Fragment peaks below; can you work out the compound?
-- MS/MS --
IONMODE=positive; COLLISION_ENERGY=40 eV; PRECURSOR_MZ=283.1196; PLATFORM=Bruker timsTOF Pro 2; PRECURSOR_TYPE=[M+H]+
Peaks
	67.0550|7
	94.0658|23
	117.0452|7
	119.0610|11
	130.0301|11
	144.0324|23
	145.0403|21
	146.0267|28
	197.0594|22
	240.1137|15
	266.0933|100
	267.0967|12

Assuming [M+H]+, what neutral mass results? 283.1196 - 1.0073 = 282.1123 Da.
formula_candidates=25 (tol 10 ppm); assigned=C15H14N4O2; error=+2.3 ppm; rdbe=11
Assign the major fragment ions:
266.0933 C15H12N3O2+, loss of ammonia (H3N)
240.1137 C14H14N3O+, loss of isocyanic acid (CHNO)
145.0403 C8H5N2O+, loss of C7H10N2O
144.0324 C8H4N2O+, loss of C7H11N2O
130.0301 C8H4NO+, loss of C7H11N3O
119.0610 C7H7N2+, loss of C8H8N2O2
94.0658 C6H8N+, loss of C9H7N3O2
Parts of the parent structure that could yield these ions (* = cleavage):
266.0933 *C(=O)c1ccc(-c2noc(C3(C#N)CCCC3)n2)cc1
240.1137 *c1ccc(-c2noc(C3(C#N)CCCC3)n2)cc1
145.0403 *c1ccc(-c2noc(*)n2)cc1
144.0324 *c1ccc(-c2noc(*)n2)cc1
Compound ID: 4-[5-(1-cyanocyclopentyl)-1,2,4-oxadiazol-3-yl]benzamide; molecular formula C15H14N4O2; SMILES N#CC1(c2nc(-c3ccc(C(N)=O)cc3)no2)CCCC1
